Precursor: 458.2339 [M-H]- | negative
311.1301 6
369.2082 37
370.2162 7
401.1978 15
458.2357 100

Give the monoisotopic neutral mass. 459.2410. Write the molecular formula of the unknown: C29H33NO4. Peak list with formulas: 401.1978 C26H27NO3-, 370.2162 C26H28NO-. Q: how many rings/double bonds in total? 14. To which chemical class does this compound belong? Benzene and substituted derivatives / Terphenyls. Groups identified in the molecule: carboxylic acid; alcohol; aniline nitrogen; benzene ring; pyrrolidine. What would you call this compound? Trifarotene. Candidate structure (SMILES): CC(C)(C)c1cc(-c2cc(-c3ccc(C(=O)O)cc3)ccc2OCCO)ccc1N1CCCC1. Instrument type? Orbitrap ID-X, MSn scans merged into one pseudo-MS2. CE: NCE 20/40/45/60 merged.
